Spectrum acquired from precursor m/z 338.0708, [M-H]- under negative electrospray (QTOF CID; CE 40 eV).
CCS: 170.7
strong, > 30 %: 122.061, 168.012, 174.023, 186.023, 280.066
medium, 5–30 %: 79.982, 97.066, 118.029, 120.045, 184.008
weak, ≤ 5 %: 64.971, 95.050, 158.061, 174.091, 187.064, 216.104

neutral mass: 339.0777
formula: C15H17NO6S
rdbe: 8
smiles: Cc1cc(S(=O)(=O)NCc2cccc(OCC(=O)O)c2)c(C)o1
